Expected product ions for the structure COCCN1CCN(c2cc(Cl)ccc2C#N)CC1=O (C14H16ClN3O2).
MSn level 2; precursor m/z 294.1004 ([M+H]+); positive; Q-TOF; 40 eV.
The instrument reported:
strong (>30%): 262.0744 [C13H13ClN3O+] 232.0639 [C12H11ClN3+] 206.0488 [C10H9ClN3+] 203.0375 [C11H8ClN2+] 191.0374 [C10H8ClN2+] 179.0374 [C9H8ClN2+] 163.0063 [C8H4ClN2+]
medium (5-30%): 234.0443 [C11H9ClN3O+] 204.0350 [C10H7ClN3+] 193.0531 [C10H10ClN2+] 165.0229 [C8H6ClN2+] 70.0657 [C4H8N+]
Ion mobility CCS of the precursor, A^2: 163.9
